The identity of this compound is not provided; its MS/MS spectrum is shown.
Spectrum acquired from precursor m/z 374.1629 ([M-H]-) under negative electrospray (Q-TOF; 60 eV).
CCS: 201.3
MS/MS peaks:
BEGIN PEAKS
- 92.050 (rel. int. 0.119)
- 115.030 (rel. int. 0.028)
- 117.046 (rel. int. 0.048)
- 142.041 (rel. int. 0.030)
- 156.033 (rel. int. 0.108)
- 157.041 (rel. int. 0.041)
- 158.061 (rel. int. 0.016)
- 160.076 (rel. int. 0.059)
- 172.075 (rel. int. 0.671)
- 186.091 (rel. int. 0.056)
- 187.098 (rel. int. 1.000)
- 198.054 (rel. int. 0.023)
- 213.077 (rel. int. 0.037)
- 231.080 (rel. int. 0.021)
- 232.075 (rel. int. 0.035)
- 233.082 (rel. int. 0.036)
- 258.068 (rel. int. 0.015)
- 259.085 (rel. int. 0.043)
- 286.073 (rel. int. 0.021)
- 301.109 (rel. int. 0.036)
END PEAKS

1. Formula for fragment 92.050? C6H6N-
2. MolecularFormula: C21H21N5O2
3. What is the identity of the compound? 4-cyclopropaneamido-N-[2-(3-ethyl-1H-1,2,4-triazol-5-yl)phenyl]benzamide
4. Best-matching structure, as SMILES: CCc1n[nH]c(-c2ccccc2NC(=O)c2ccc(NC(=O)C3CC3)cc2)n1
